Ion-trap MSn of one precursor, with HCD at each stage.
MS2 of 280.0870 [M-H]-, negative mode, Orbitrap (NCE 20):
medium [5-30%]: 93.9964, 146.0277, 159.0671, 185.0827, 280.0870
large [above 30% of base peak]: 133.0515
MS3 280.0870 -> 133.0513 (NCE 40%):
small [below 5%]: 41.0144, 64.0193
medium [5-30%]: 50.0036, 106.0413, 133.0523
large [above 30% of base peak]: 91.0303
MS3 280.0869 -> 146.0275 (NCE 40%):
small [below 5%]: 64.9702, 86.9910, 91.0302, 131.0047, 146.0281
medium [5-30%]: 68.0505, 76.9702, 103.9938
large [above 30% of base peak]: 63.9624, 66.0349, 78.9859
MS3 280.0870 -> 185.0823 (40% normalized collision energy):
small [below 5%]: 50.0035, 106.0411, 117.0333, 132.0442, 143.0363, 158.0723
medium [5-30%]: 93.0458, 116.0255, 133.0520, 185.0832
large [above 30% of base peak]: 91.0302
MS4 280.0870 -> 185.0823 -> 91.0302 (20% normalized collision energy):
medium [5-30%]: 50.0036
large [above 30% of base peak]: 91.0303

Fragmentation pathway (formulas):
C11H14N5O2S- -(C5H9NO2S)-> C6H5N4-
C11H14N5O2S- -(C6H6N4)-> C5H8NO2S-
C11H14N5O2S- -(CH5NO2S)-> C10H9N4-
Which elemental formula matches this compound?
C11H15N5O2S
Propose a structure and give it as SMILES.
CS(=O)(=O)NC1CC(Nc2ncnc3[nH]ccc23)C1
